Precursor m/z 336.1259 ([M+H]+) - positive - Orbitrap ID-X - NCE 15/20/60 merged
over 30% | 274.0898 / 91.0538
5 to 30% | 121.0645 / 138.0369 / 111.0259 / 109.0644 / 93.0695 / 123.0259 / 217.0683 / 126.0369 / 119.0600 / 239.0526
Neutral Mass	335.1191
Precursor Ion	C17H22NO4S+
Fragments	274.0898 C15H16NO2S+; 138.0369 C7H8NS+; 121.0645 C8H9O+; 111.0259 C6H7S+; 91.0538 C7H7+
Formula	C17H21NO4S
Rdbe	8
Groups	amide; alcohol; benzene ring; thiophene
Smiles	Cc1ccccc1OCC(=O)NCC(OCCO)c1ccsc1
